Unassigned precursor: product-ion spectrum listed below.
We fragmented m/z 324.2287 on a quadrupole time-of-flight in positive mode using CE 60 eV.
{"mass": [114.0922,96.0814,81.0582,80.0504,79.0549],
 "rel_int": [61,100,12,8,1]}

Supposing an [M+H]+ ion, M works out to 324.2287 - 1.0073 = 323.2214 Da.
Taking C17H29N3O3 from the 16 candidates at 10 ppm (+1.6 ppm error, RDBE 5).
Reading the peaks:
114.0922 C6H12NO+, loss of C11H18N2O2
96.0814 C6H10N+, loss of C11H20N2O3
81.0582 C5H7N+, loss of C12H23N2O3
80.0504 C5H6N+, loss of C12H24N2O3
Result: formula C17H29N3O3, SMILES CN1CC(O)CC1(C)C(=O)N1CCCC(C(=O)NCC2CC2)C1
